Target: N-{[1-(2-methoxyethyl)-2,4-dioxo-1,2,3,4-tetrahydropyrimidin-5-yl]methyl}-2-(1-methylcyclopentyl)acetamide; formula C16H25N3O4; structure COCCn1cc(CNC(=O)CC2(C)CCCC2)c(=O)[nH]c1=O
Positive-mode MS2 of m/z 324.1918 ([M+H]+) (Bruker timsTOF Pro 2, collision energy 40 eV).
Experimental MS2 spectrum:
80.049 3 C5H6N+
82.029 2 C4H4NO+
83.086 17 C6H11+
86.060 3 C4H8NO+
97.101 13 C7H13+
108.044 5
112.076 3 C6H10NO+
125.035 5 C5H5N2O2+
139.051 3 C6H7N2O2+
140.071 26
153.067 8 C7H9N2O2+
183.077 100 C8H11N2O3+
